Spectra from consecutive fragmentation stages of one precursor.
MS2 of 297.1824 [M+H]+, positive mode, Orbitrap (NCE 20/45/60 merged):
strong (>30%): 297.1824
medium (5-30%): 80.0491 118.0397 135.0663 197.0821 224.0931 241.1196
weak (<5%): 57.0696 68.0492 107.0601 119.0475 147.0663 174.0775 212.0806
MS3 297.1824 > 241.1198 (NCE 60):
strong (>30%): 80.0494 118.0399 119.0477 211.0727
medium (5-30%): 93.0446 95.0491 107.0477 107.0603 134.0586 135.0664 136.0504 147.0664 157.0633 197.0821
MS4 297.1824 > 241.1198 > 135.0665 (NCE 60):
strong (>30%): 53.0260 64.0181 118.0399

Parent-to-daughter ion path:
C16H21N6+ -(C4H8)-> C12H13N6+ -(C6H6N2)-> C6H7N4+
- Molecular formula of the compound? C16H20N6
- Please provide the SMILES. CC(C)Cn1ncc(Nc2ncnc3[nH]ccc23)c1C1CC1
